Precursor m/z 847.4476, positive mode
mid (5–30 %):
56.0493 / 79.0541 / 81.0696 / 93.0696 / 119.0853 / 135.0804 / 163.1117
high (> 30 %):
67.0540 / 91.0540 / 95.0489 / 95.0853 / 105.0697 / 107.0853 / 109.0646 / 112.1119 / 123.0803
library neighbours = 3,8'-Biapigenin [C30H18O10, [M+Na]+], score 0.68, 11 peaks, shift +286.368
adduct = [M+H]+
neutral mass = 846.4415
formula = C46H62N4O11
fragments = 119.0853 C9H11+; 112.1119 C7H14N+; 107.0853 C8H11+; 95.0853 C7H11+; 93.0696 C7H9+; 81.0696 C6H9+; 79.0541 C6H7+; 67.0540 C5H7+
class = Macrolactams
smiles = COC1C=COC2(C)Oc3c(C)c(O)c4c(O)c(c5c(c4c3C2=O)=NC2(CCN(CC(C)C)CC2)N=5)NC(=O)C(C)=CC=CC(C)C(O)C(C)C(O)C(C)C(OC(C)=O)C1C
name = rifabutin
instrument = Orbitrap ID-X
collision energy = 60% (normalized)
